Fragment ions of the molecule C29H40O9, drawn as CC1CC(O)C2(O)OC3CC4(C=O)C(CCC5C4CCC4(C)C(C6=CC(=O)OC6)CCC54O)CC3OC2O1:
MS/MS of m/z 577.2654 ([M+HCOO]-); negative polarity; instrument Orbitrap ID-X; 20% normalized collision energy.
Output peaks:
> 30 %: m/z 127.0395
5–30 %: m/z 403.2103
≤ 5 %: m/z 44.9978; 97.0290; 99.0447
